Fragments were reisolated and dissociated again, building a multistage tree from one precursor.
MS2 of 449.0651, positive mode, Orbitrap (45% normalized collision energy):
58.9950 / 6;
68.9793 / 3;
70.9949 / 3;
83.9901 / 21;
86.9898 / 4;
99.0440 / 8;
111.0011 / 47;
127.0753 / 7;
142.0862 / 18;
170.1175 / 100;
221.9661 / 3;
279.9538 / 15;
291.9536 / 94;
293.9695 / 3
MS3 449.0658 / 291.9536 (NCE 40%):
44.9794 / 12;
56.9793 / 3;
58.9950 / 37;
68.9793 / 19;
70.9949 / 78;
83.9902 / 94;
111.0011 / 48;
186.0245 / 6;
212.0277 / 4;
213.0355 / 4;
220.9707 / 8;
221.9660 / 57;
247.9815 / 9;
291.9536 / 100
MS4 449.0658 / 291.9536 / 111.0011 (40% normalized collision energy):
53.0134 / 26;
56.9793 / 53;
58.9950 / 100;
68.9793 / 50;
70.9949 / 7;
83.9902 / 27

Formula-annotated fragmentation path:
C19H22BrN4O2S+, minus C8H15NO2 gives C11H7BrN3S+
Question: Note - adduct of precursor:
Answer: [M+H]+
Question: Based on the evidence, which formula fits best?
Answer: C19H21BrN4O2S
Question: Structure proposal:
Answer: CCOC(=O)C1CCCN(Cc2cn3c(-c4ccc(Br)cc4)nnc3s2)C1
